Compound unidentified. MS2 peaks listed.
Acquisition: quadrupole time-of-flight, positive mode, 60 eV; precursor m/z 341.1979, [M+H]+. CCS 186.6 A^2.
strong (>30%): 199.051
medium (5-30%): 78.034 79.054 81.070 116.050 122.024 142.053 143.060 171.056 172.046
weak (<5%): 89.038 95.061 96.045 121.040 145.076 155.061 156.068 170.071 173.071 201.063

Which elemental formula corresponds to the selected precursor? C19H25N4O2+. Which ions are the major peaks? 199.051 C11H7N2O2+, 171.056 C10H7N2O+, 143.060 C9H7N2+, 81.070 C6H9+, 78.034 C5H4N+. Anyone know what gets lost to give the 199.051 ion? C8H18N2. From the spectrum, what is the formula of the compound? C19H24N4O2. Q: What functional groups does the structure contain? amide, tertiary amine, pyridine. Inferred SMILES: CN(C)C1(CNC(=O)c2cccnc2Oc2cccnc2)CCCC1.
